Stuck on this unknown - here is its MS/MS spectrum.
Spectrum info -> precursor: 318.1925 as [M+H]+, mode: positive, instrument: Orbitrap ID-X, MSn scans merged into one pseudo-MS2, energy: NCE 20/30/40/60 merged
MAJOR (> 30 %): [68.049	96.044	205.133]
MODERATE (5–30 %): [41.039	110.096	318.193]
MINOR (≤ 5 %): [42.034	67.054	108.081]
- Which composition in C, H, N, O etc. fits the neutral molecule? C16H23N5O2
- Elucidated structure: COCc1cn(C2CC3CCC(C2)N3Cc2coc(C)n2)nn1
